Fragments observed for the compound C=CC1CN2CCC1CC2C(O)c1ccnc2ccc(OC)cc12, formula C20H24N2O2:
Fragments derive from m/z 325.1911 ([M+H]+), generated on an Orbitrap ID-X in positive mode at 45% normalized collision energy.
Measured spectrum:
79.0541 [56] [C6H7+] | 81.0697 [100] [C6H9+] | 160.0756 [51] [C10H10NO+] | 172.0757 [53] [C11H10NO+] | 184.0757 [54] [C12H10NO+] | 186.0913 [35] [C12H12NO+] | 307.1803 [34] [C20H23N2O+] | 325.1906 [35] [C20H25N2O2+]
